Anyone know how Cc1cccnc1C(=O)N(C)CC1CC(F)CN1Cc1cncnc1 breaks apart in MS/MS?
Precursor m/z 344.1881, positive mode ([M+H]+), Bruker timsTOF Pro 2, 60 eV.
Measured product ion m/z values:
(65.0387, 7) [C5H5+]|(66.0338, 16) [C4H4N+]|(80.0497, 7) [C5H6N+]|(92.0495, 100) [C6H6N+]|(93.0448, 64) [C5H5N2+]|(95.0600, 2) [C5H7N2+]|(120.0444, 3) [C7H6NO+]|(133.0763, 2) [C8H9N2+]|(194.1091, 3) [C10H13FN3+].
CCS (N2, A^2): 175.8
